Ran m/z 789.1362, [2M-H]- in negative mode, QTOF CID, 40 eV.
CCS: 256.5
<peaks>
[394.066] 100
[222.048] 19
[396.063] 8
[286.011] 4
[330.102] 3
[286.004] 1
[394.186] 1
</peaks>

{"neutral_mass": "395.0722", "formula": "C15H17N5O4S2"}
